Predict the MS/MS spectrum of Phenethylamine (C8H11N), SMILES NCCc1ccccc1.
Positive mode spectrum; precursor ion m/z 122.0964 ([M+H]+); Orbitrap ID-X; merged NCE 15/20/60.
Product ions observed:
105.0698 100 C8H9+
79.0541 19 C6H7+
103.0542 12
77.0385 10 C6H5+
122.0965 5 C8H12N+
51.0229 4
